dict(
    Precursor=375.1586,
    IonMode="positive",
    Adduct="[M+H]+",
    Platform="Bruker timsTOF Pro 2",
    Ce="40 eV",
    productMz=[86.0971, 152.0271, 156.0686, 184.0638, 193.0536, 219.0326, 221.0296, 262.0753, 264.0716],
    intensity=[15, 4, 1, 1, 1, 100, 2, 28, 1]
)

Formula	C19H23ClN4O2
Smiles	Cc1c(C(=O)NC(C)C(=O)N2CCCCC2)cnn1-c1ccccc1Cl
